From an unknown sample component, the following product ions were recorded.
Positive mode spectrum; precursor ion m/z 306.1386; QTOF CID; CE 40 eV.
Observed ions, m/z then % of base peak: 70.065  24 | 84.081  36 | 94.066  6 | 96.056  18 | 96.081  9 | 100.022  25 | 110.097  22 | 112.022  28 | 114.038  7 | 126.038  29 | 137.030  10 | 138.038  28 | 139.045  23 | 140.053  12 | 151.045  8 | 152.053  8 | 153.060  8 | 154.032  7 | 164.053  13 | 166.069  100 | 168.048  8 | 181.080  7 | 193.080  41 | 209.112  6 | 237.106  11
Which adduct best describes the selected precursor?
[M+H]+
Neutral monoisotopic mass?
305.1310
Calculated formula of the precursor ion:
C14H20N5OS+
Determine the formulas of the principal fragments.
193.080 C10H13N2S+; 166.069 C9H12NS+; 138.038 C7H8NS+; 126.038 C6H8NS+; 112.022 C5H6NS+; 100.022 C4H6NS+; 84.081 C5H10N+; 70.065 C4H8N+
Identify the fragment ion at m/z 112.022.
C5H6NS+
For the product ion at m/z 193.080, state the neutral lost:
C4H7N3O
Are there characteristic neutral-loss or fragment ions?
84.081 = tetrahydropyridinium (piperidine type)
Elemental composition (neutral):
C14H19N5OS
Compute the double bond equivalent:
8
Functional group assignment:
amide; piperidine; thiazole
Translate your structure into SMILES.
Cc1csc(C2CCCCN2C(=O)C(C)n2cncn2)n1
